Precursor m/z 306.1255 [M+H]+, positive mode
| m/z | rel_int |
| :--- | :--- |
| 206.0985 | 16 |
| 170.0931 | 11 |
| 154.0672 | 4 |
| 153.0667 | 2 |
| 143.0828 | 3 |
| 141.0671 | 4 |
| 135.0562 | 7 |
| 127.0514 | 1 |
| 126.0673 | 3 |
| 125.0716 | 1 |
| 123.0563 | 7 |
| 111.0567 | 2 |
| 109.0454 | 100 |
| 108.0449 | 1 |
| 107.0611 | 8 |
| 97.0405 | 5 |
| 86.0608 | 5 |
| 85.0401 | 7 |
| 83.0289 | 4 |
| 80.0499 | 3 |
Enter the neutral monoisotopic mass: 305.1176. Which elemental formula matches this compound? C15H16FN3O3. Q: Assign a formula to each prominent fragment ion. 206.0985 C12H13FNO+; 154.0672 C8H9FNO+; 143.0828 C6H11N2O2+; 109.0454 C7H6F+; 86.0608 C4H8NO+; 85.0401 C3H5N2O+. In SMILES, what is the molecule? O=C(Cc1ccccc1F)NC1COCC1Oc1cn[nH]c1. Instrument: Bruker timsTOF Pro 2. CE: 40 eV. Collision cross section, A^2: 164.6.
